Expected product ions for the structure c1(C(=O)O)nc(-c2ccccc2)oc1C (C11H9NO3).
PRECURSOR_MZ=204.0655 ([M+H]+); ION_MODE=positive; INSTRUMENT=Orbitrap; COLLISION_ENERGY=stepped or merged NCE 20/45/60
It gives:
43.018 8, 89.038 14, 95.049 2, 116.049 71, 144.044 20, 158.060 3, 176.071 2, 204.066 100
